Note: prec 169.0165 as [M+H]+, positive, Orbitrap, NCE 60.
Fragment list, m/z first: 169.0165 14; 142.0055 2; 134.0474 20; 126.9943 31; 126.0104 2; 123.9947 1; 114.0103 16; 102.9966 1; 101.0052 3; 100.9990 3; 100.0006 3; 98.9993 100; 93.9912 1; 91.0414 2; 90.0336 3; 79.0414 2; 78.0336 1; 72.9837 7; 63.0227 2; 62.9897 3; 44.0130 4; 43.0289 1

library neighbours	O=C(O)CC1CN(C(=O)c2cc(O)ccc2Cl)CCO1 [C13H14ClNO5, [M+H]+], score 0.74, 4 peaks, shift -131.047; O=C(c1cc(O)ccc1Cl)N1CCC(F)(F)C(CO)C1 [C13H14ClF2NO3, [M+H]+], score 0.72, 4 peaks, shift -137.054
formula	C7H5ClN2O
neutral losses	Cl (a chlorine radical) to 134.0474
class	Benzoxazoles
smiles	o1c(N)nc2cc(Cl)ccc12
name	Zoxazolamine
